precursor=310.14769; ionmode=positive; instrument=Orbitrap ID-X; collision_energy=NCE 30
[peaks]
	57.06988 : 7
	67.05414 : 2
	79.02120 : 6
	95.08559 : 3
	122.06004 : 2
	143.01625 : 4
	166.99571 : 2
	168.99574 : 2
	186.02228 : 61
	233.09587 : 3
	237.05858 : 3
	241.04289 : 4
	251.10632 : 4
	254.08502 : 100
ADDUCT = [M+H]+
FORMULA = C16H23NO3S
GROUPS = amide, benzene ring
SMILES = CC(C)(C)NC(=O)c1ccc(S(=O)(=O)C2CCCC2)cc1
